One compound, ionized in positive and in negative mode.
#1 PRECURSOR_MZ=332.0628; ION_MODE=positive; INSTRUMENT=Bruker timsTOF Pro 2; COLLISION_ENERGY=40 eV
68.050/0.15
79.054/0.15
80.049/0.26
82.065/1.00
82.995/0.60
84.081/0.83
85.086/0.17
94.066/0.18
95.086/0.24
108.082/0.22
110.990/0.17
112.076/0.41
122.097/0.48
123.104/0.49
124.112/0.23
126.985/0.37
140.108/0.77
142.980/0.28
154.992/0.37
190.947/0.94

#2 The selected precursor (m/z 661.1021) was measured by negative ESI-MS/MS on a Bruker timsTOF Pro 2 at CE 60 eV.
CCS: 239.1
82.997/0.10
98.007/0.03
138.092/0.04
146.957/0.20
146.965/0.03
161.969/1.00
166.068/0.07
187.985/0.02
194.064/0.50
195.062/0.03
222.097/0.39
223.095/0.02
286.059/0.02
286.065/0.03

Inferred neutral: 331.0555 from 332.0628 as [M+H]+; 331.0547 from 661.1021 as [2M-H]-
Candidate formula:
C13H17NO5S2
Annotated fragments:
from the [M+H]+ precursor, 190.947 C5H3O4S2+, 140.108 C8H14NO+, 84.081 C5H10N+, 82.995 C4H3S+, 82.065 C5H8N+
What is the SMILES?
O=C(O)c1cc(S(=O)(=O)N2CCC(C3(O)CC3)CC2)cs1
